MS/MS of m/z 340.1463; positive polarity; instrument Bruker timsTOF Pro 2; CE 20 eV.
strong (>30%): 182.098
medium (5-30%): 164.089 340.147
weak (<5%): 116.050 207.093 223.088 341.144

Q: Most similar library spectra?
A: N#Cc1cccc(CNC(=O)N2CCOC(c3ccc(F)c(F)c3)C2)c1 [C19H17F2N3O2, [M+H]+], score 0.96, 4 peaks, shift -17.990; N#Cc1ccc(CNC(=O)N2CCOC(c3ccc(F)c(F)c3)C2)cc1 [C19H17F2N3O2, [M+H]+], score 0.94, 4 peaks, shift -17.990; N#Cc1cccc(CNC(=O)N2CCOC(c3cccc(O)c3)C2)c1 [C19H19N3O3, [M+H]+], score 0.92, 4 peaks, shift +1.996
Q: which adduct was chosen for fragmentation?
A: [M+H]+
Q: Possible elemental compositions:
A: C16H19F2N3O3 (-1.3 ppm), C19H18FN3O2 (+2.1 ppm), C24H18FN (-9.7 ppm); 52 CHNOPSFCl formulas within 10 ppm
Q: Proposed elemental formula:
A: C19H18FN3O2
Q: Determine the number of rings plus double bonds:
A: 12
Q: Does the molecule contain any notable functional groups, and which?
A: nitrile; urea; benzene ring; morpholine; aryl fluoride
Q: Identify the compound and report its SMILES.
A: N1(C(=O)NCc2cccc(C#N)c2)CCOC(c2cccc(F)c2)C1
